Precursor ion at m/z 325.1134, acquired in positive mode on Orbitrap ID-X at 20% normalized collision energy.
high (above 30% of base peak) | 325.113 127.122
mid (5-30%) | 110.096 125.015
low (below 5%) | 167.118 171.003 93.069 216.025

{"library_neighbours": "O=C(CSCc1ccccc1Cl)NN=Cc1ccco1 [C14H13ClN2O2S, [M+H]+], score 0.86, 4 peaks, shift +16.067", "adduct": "[M+H]+", "candidate_formulas": "C16H21ClN2OS (-0.6 ppm), C9H20F4N4S2 (-1.3 ppm), C11H15F3N4O4 (+4.9 ppm); 28 CHNOPSFCl formulas within 5 ppm", "formula": "C16H21ClN2OS", "fragments": "167.118 C9H15N2O+, 127.122 C7H15N2+, 125.015 C7H6Cl+, 110.096 C7H12N+", "groups": "amide; thioether; benzene ring; aryl chloride", "smiles": "N(NC(=O)CSCc1ccccc1Cl)=C1CCCCCC1", "name": "(2-Chloro-benzylsulfanyl)-acetic acid cycloheptylidene-hydrazide"}
